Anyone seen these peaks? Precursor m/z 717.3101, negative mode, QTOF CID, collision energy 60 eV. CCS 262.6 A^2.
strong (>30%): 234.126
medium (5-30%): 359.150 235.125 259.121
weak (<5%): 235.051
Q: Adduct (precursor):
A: [2M-H]-
Q: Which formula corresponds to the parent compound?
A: C17H21N5O4
Q: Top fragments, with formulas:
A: 234.126 C12H16N3O2-
Q: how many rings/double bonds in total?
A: 10
Q: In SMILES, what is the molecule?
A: CC1CN(c2ccc(C(=O)Nc3ccn(CC(=O)O)n3)cn2)CC(C)O1
Q: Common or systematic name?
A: 2-{3-[6-(2,6-dimethylmorpholin-4-yl)pyridine-3-amido]-1H-pyrazol-1-yl}acetic acid
